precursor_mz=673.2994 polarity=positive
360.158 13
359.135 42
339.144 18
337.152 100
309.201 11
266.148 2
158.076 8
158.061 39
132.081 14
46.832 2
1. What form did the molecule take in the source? [2M+H]+
2. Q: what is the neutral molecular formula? C20H20N2O3
3. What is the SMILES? CC(Cc1ccc(NC(=O)c2cccc3c2ccn3C)cc1)C(=O)O
4. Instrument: Bruker timsTOF Pro 2
5. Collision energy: stepped 20/40/60 eV
6. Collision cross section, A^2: 264.3
